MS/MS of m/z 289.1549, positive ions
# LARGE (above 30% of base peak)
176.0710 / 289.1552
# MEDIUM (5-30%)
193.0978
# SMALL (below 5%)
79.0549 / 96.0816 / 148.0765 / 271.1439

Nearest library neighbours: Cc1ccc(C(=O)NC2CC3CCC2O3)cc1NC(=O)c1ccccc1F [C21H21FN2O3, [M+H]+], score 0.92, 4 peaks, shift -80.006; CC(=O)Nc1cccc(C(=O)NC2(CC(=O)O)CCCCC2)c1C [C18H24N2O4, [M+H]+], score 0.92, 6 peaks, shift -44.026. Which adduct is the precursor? [M+H]+. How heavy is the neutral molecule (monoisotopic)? 288.1474. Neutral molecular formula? C16H20N2O3. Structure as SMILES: CCC(=O)Nc1cccc(C(=O)NC2CC3CCC2O3)c1. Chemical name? N-{7-oxabicyclo[2.2.1]heptan-2-yl}-3-propanamidobenzamide. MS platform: Bruker timsTOF Pro 2. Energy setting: 20 eV. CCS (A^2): 173.1.
